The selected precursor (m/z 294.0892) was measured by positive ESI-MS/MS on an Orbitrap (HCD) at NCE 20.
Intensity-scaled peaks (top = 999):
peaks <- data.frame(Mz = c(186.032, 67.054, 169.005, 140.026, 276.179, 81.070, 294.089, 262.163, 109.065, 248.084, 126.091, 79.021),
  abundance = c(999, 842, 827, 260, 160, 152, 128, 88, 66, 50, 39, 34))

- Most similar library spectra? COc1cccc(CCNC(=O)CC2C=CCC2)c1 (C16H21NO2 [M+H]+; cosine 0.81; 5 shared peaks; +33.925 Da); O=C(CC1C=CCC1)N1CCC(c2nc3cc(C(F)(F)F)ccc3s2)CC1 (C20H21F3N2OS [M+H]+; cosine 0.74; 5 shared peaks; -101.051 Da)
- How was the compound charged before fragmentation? [M+H]+
- Monoisotopic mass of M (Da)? 293.0819
- Determine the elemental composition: C15H16ClNO3
- Precursor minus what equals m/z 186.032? C7H8O
- Any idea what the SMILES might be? O=C(CC1C=CCC1)NC(C(=O)O)c1ccc(Cl)cc1
